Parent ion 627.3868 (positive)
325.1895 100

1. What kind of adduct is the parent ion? [2M+Na]+
2. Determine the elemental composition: C18H26N2O2
3. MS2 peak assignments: 325.1895 C18H26N2NaO2+
4. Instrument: Bruker timsTOF Pro 2
5. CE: 20 eV
6. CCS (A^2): 236.1
